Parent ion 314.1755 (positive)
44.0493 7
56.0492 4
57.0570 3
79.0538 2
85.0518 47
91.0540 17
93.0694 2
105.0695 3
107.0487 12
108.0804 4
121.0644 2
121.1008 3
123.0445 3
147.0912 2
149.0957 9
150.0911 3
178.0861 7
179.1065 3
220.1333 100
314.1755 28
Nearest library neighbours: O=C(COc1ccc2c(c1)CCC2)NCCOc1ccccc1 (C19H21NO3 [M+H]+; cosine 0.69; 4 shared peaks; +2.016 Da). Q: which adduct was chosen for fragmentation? [M+H]+. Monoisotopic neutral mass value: 313.1678. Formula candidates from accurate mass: C12H23N7OS (-0.8 ppm), C19H23NO3 (+1.4 ppm), C17H25F2NS (+2.1 ppm); 14 CHNOPSFCl formulas within 5 ppm. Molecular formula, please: C19H23NO3. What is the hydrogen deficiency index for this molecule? 9. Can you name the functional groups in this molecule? amide, benzene ring. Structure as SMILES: CC(C)c1ccc(OCC(=O)NCCOc2ccccc2)cc1. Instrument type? Orbitrap ID-X. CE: NCE 15/20/30/60 merged.
